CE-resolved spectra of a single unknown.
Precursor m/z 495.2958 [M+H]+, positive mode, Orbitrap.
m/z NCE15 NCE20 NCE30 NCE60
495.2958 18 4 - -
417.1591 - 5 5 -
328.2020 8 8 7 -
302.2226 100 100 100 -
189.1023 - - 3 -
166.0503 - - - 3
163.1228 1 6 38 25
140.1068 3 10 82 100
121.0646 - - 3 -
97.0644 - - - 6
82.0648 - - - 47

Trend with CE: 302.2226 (C18H28N3O+) dominant early, 140.1068 (C8H14NO+) dominant late.
- Exercise: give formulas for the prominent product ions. 302.2226 C18H28N3O+; 163.1228 C10H15N2+; 140.1068 C8H14NO+; 82.0648 C5H8N+
- Anyone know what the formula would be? C28H38N4O4
- Any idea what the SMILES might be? CCOC(=O)c1c(C)[nH]c(C(=O)N2CCC(C(C)C(=O)N3CCN(c4ccccc4)CC3)CC2)c1C
